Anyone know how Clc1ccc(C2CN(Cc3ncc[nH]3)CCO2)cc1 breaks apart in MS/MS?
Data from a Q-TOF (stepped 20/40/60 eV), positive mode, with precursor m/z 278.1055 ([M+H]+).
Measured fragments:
|Product m/z|INTENSITY|
|---:|---:|
|81.0454|192|
|103.0548|146|
|115.0547|46|
|125.0159|271|
|128.0626|51|
|130.0657|251|
|139.0317|116|
|144.0815|68|
|145.0892|79|
|151.0314|50|
|153.0345|63|
|180.0581|238|
|198.0684|999|
|210.0689|855|
|278.1058|496|
